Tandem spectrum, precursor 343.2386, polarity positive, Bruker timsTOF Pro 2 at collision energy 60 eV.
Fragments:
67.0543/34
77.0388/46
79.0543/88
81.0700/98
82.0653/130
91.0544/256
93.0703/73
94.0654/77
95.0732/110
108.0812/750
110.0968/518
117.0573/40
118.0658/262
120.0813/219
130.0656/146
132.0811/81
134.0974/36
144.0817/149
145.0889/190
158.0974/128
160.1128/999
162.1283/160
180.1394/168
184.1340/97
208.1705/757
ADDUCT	[M+H]+
FORMULA	C21H30N2O2
SMILES	Cc1ccc(N2CCCC(N3CCC4(CCOCC4)CC3)C2=O)cc1
